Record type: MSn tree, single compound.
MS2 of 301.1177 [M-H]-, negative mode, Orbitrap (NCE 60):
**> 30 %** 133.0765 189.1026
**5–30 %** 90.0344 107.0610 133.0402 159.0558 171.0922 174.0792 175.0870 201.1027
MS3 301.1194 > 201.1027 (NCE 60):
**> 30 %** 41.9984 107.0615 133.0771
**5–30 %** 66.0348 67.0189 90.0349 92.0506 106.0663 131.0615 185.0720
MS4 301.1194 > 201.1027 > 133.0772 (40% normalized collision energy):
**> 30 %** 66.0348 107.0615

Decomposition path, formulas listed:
C16H17N2O4- -(C4H4O3)-> C12H13N2O- -(C4H4O)-> C8H9N2-
Neutral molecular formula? C16H18N2O4
Annotation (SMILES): O=C1CCCCN1c1cccc(NC(=O)C2(C(=O)O)CC2)c1
